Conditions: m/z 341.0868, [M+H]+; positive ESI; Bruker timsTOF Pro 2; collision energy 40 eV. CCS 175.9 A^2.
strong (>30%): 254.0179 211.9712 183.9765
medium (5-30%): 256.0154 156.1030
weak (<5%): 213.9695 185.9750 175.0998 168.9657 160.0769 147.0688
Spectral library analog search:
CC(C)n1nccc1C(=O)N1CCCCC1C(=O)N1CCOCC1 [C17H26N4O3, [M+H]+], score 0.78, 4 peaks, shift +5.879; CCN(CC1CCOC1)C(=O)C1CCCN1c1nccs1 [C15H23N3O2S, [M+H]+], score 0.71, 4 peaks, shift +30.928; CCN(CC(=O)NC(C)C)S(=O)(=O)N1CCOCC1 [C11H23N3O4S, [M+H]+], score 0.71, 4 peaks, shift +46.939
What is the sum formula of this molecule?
C15H21BrN2O2
Can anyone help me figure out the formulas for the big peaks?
254.0179 C11H13BrNO+; 211.9712 C8H7BrNO+; 183.9765 C7H7BrN+; 156.1030 C8H14NO2+
Canonical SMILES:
Cc1cc(Br)ccc1NC(=O)CCCN1CCOCC1
